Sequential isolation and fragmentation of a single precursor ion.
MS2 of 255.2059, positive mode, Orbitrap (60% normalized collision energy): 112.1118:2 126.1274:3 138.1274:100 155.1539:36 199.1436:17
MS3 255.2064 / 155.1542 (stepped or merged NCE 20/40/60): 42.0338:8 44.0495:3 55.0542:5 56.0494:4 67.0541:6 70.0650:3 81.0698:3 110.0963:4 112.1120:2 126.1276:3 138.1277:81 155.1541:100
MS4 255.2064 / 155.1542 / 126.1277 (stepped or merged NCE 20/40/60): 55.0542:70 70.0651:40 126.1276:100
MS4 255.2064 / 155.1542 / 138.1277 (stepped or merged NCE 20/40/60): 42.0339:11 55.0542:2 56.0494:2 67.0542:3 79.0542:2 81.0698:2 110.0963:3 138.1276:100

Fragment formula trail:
C14H27N2O2+, minus C5H8O2 gives C9H19N2+, minus CH3N gives C8H16N+
C14H27N2O2+, minus C5H8O2 gives C9H19N2+, minus H3N gives C9H16N+
adduct	[M+H]+
formula	C14H26N2O2
smiles	CC(C)(C)OC(=O)N1CCC2(CCNCC2)CC1
